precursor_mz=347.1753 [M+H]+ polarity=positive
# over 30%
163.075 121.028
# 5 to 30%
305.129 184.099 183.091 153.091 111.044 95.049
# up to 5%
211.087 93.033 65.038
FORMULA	C22H22N2O2
FRAGMENTS	305.129 C19H17N2O2+; 211.087 C13H11N2O+; 184.099 C12H12N2+; 183.091 C12H11N2+; 163.075 C10H11O2+; 121.028 C7H5O2+; 95.049 C6H7O+; 65.038 C5H5+
NEUTRAL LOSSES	C3H6 (propene) to 305.129
SMILES	CCCOc1cccc(C(=O)Nc2ccc(Cc3ccncc3)cc2)c1
INSTRUMENT	Orbitrap ID-X
COLLISION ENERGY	NCE 60
